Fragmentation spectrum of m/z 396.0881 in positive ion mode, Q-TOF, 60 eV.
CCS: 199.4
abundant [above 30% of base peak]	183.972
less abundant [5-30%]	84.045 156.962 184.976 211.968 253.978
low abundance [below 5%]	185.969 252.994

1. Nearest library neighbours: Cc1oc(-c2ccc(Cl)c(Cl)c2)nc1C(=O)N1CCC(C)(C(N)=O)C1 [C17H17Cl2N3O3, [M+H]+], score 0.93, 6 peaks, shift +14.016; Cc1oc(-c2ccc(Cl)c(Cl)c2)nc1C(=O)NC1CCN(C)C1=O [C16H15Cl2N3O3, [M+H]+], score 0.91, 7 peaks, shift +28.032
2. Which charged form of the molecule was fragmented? [M+H]+
3. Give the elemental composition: C18H19Cl2N3O3
4. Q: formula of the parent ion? C18H20Cl2N3O3+
5. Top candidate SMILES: Cc1oc(-c2ccc(Cl)c(Cl)c2)nc1C(=O)NC1CCN(C(C)C)C1=O
